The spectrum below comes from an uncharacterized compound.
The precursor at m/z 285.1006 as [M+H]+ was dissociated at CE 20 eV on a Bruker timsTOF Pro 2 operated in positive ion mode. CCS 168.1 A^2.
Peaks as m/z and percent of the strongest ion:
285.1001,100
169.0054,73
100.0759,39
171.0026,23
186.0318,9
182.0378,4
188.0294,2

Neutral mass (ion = [M+H]+): 285.1006 - 1.0073 = 284.0933 Da.
Of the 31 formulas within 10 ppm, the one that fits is C13H17ClN2O3 (+1.9 ppm, RDBE 6).
Consistent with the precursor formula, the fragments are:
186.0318 C8H9ClNO2+, loss of C5H9NO
182.0378 C9H9ClNO+, loss of C4H9NO2
169.0054 C8H6ClO2+, loss of C5H12N2O
100.0759 C5H10NO+, loss of C8H8ClNO2
Substructure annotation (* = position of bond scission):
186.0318 *NC(=O)c1cc(Cl)ccc1OC
169.0054 *C(=O)c1cc(Cl)ccc1OC
100.0759 *CC1CNCCO1
This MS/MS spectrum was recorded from COc1ccc(Cl)cc1C(=O)NCC1CNCCO1, which has the formula C13H17ClN2O3.
